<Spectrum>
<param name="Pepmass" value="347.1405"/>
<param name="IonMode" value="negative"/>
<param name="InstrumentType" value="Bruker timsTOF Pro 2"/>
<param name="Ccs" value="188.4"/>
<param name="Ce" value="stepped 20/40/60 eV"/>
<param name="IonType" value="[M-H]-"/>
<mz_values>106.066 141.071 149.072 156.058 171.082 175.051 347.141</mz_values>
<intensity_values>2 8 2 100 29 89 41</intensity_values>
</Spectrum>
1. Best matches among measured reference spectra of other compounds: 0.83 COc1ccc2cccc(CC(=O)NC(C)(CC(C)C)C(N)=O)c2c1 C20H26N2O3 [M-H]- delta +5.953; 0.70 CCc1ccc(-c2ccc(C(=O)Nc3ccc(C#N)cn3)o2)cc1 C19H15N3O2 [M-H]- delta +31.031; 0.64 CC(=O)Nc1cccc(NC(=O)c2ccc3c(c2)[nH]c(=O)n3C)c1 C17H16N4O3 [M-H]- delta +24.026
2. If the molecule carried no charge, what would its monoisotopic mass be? 348.1474
3. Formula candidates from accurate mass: C21H20N2O3 (+1.1 ppm), C11H18F6N6 (-5.6 ppm), C13H25ClN6OS (-6.1 ppm), C16H26FO5P (-6.9 ppm); 69 CHNOPSFCl formulas within 10 ppm
4. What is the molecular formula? C21H20N2O3
5. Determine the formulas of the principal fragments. 175.051 C9H7N2O2-; 171.082 C12H11O-; 156.058 C11H8O-; 141.071 C11H9-
6. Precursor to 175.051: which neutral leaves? C12H12O
7. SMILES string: COc1ccc2cccc(CC(=O)Nc3ccc(C(N)=O)c(C)c3)c2c1
